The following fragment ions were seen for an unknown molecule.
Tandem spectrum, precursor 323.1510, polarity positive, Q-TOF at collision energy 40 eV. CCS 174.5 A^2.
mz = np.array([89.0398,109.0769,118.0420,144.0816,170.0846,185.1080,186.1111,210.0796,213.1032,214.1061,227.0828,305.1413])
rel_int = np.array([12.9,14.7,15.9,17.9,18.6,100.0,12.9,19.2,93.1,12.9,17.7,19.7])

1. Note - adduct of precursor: [M+H]+
2. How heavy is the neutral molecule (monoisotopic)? 322.1430
3. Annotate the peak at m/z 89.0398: C7H5+
4. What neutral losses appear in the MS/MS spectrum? H2O (water) to 305.1413
5. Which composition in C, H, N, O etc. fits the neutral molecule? C18H18N4O2
6. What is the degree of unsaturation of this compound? 12
7. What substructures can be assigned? amide; phenol; benzene ring; pyridine; pyrazole
8. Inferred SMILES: Cc1cc(C)n(Cc2cccc(C(=O)Nc3cnccc3O)c2)n1
